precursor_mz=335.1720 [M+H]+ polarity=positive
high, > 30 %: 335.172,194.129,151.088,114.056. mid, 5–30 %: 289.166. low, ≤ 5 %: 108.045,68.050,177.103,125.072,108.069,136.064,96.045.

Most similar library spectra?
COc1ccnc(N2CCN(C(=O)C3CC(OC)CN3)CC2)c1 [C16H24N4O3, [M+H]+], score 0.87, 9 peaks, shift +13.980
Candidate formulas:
C16H22N4O4 (+1.9 ppm), C15H25F2N2O2P (+7.6 ppm), C11H20F2N8O2 (-9.0 ppm); 34 CHNOPSFCl formulas within 10 ppm
Empirical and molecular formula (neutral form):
C16H22N4O4
Write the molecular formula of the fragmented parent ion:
C16H23N4O4+
Structural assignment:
COc1ccnc(N2CCN(C(=O)C3CCC(C(=O)O)N3)CC2)c1
Which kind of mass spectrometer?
Bruker timsTOF Pro 2
Energy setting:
stepped 20/40/60 eV
Collision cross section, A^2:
172.5
